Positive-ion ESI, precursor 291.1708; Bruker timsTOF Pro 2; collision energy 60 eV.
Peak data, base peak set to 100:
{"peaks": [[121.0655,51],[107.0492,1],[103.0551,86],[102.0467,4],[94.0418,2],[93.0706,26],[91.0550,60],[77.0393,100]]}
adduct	[M+H]+
neutral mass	290.1630
precursor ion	C16H23N2O3+
formula	C16H22N2O3
rdbe	7
smiles	CC(C)Oc1ccc(CCNC(=O)C2CCNC2=O)cc1
